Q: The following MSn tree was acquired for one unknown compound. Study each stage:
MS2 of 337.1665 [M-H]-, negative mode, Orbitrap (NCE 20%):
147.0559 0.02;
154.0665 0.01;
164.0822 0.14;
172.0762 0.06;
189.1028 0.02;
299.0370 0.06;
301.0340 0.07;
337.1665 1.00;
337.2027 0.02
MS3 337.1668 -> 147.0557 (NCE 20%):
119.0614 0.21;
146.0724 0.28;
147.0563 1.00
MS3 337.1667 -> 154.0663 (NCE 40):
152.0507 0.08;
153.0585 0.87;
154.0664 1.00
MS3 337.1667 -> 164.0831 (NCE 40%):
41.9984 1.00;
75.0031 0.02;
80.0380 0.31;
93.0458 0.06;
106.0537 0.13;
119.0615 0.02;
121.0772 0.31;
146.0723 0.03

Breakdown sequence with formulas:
C19H21N4O2- -(C11H14N2O)-> C8H7N2O-
C19H21N4O2- -(C8H13N3O2)-> C11H8N-
C19H21N4O2- -(C11H11NO)-> C8H10N3O-
{"formula": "C19H22N4O2", "smiles": "O=C(NC(CO)Cc1c[nH]c2ccccc12)C1CCc2nccn2C1"}
